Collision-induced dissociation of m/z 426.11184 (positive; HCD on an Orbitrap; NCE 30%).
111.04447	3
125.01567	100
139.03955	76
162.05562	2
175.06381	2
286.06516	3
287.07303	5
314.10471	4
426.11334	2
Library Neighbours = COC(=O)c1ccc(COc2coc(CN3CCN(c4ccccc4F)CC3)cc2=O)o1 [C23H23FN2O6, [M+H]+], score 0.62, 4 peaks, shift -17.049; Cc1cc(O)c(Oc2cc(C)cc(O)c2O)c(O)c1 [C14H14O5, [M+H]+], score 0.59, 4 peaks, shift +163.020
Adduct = [M+H]+
Candidate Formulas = C12H19ClF2N9O2P (-2.4 ppm), C12H28ClN3O7S2 (-2.7 ppm), C23H20ClNO5 (+3.7 ppm), C11H26ClFN5O5PS (-4.5 ppm); 113 CHNOPSFCl formulas within 5 ppm
Formula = C23H20ClNO5
Precursor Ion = C23H21ClNO5+
Fragments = 314.10471 C17H16NO5+, 139.03955 C7H7O3+, 125.01567 C7H6Cl+
Smiles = COC(=O)c1ccc(COc2cccc3c2CCN(Cc2ccc(Cl)cc2)C3=O)o1
